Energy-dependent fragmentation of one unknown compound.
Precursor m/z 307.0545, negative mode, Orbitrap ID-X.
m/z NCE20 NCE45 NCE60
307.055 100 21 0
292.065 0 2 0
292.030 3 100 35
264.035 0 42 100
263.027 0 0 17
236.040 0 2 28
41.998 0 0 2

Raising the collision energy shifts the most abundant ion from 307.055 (C17H11N2O2S-) to 264.035 (C15H8N2OS-).
Q: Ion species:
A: [M-H]-
Q: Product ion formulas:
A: 292.030 C16H8N2O2S-; 264.035 C15H8N2OS-; 263.027 C15H7N2OS-
Q: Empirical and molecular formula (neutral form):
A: C17H12N2O2S
Q: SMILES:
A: COc1cccc(-c2cc(-c3cccs3)c(C#N)c(=O)[nH]2)c1
Q: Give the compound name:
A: 6-(3-methoxyphenyl)-2-oxo-4-(2-thienyl)-1,2-dihydro-3-pyridinecarbonitrile
